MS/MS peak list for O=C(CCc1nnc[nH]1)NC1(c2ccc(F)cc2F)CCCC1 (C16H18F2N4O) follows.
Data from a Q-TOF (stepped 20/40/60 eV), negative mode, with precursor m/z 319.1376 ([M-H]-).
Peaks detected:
mass_to_charge = [68.026,81.034,93.015,113.022,121.052,177.072,299.132,319.138]
ab = [7,9,8,3,100,7,12,23]
ann = ["C2H2N3-","","C6H2F-","C6H3F2-","C5H5N4-","","C16H16FN4O-","C16H17F2N4O-"]
Collision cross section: 171.1
